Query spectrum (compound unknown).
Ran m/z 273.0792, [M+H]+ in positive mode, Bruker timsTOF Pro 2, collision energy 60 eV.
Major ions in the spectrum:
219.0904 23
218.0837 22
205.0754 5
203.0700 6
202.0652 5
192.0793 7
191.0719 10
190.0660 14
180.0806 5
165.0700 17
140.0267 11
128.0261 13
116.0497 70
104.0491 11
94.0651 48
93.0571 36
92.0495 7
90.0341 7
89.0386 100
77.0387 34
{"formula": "C15H13ClN2O", "name": "2-({[2-chloro-5-(hydroxymethyl)phenyl]amino}methyl)benzonitrile", "smiles": "N#Cc1ccccc1CNc1cc(CO)ccc1Cl"}
